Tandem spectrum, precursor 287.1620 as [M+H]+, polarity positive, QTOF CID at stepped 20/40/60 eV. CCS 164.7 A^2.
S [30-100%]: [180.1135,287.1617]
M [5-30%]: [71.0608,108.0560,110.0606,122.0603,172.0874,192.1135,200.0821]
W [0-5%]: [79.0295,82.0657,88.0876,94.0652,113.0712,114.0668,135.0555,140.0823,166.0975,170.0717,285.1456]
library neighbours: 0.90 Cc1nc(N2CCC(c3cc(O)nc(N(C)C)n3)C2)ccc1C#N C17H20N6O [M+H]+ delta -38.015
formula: C14H18N6O
smiles: CN(C)c1nc(O)cc(C2CCN(c3cnccn3)C2)n1
